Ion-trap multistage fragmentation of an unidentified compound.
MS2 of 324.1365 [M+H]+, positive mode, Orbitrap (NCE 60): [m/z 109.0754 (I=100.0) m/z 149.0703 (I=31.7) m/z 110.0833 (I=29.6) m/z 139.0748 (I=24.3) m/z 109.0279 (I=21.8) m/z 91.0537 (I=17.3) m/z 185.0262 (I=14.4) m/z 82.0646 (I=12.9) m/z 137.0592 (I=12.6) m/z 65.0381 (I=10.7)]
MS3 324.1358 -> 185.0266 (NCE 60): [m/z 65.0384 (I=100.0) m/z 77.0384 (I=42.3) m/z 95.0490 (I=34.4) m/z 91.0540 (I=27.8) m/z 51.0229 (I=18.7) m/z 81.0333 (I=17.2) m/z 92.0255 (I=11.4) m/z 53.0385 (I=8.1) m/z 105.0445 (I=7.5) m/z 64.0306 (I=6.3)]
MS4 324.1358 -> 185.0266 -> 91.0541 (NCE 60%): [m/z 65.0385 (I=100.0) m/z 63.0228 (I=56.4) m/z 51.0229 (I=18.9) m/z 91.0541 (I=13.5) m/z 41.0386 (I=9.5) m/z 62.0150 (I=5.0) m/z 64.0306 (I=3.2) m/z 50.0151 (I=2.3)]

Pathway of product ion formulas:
C15H22N3O3S+ -(C7H13N3)-> C8H9O3S+ -(CH2O3S)-> C7H7+
Formula: C15H21N3O3S. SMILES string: c1(CN(C)S(=O)(=O)c2ccc(OCC)cc2)cnn(C)c1C.
